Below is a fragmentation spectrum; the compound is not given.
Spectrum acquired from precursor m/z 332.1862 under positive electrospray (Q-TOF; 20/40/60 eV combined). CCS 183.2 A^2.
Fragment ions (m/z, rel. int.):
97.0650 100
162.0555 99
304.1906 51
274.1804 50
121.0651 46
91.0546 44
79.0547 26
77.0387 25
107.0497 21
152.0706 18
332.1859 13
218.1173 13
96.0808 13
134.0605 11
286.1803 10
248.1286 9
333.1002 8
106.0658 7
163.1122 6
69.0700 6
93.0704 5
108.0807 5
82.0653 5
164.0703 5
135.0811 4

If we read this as [M+H-NH3]+, the neutral should be 332.1862 + 16.0193 = 348.2055 Da.
Accurate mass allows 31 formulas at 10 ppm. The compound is C19H28N2O4 (+1.6 ppm, 7 rings plus double bonds).
The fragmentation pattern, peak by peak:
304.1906 C18H26NO3+, loss of carbon monoxide (CO)
274.1804 C17H24NO2+, loss of C2H2O2
162.0555 C9H8NO2+, loss of C10H18O2
121.0651 C8H9O+, loss of C11H17NO3
97.0650 C6H9O+, loss of C13H17NO3
The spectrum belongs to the C19H28N2O4 compound CCC(C)c1ccccc1OCC(=O)NCC1(C(N)=O)CCOCC1.
